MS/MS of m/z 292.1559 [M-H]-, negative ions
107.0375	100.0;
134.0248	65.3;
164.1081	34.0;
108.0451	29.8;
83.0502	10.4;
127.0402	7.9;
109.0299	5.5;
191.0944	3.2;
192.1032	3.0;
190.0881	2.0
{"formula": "C16H23NO4", "smiles": "CCC(C)Oc1cccc(NC(=O)CC(C)(C)C(=O)O)c1", "instrument": "Bruker timsTOF Pro 2", "collision_energy": "40 eV", "ccs": "178.2"}
